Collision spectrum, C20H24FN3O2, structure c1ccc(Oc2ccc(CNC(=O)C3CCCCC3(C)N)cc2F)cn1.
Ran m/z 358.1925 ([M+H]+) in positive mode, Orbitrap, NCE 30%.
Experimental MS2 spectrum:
<mz>97.1012 140.1070 190.0663 202.0663 219.0930 245.0722 341.1657 358.1921</mz>
<int>22.0 11.4 3.2 100.0 9.0 18.3 53.1 9.8</int>
<ann>"C7H13+" "C8H14NO+" "C11H9FNO+" "C12H9FNO+" "C12H12FN2O+" "C13H10FN2O2+" "C20H22FN2O2+" "C20H25FN3O2+"</ann>
